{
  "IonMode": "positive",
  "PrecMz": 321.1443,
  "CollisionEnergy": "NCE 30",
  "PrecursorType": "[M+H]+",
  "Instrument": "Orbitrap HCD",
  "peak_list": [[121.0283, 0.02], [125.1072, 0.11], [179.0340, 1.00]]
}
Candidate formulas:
C16H20N2O5 (-0.6 ppm), C19H25ClS (+1.5 ppm), C17H16N6O (-4.8 ppm); 25 CHNOPSFCl formulas within 5 ppm
MolecularFormula:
C16H20N2O5
Annotate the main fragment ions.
179.0340 C9H7O4+, 125.1072 C7H13N2+
Q: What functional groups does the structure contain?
carboxylic acid; amide; benzene ring
Proposed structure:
NC(=O)C1CCCC(NC(=O)c2ccc(OCC(=O)O)cc2)C1
